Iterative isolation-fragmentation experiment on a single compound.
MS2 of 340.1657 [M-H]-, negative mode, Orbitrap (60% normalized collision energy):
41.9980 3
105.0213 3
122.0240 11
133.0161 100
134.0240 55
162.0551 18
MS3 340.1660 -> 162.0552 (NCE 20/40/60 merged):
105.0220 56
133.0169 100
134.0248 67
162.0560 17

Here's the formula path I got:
C19H22N3O3- -(C10H14N2O)-> C9H8NO2-
formula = C19H23N3O3
smiles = CCCCOc1ccc(C=NNC(=O)c2cccnc2)cc1OCC
